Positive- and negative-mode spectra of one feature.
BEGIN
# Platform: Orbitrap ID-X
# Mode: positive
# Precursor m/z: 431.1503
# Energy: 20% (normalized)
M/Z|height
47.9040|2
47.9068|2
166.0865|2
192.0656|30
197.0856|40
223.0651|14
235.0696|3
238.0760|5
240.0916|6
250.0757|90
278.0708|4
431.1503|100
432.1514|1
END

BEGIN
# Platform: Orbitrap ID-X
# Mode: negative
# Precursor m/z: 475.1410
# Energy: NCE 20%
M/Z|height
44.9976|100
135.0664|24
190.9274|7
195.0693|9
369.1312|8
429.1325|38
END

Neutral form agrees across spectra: 430.1430 from 431.1503 as [M+H]+, 430.1428 from 475.1410 as [M+HCOO]-.
Formula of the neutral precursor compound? C19H22N6O4S. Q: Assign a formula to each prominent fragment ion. from the [M+HCOO]- precursor, 369.1312 C17H17N6O4-. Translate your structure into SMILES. n1c2nc(N3CCSCC3)ccn2c(=O)n1CC(=O)Nc1ccc(OC)c(OC)c1. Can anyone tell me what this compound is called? N-(3,4-DIMETHOXYPHENYL)-2-[3-OXO-7-(THIOMORPHOLIN-4-YL)-2H,3H-[1,2,4]TRIAZOLO[4,3-A]PYRIMIDIN-2-YL]ACETAMIDE.
